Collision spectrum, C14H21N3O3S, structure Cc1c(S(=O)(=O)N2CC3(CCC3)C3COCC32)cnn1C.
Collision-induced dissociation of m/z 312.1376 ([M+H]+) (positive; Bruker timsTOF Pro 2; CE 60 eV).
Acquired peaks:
strong (>30%): 94.0660 95.0623 96.0690
medium (5-30%): 79.0552 80.0501 111.0561 122.0970 159.0231
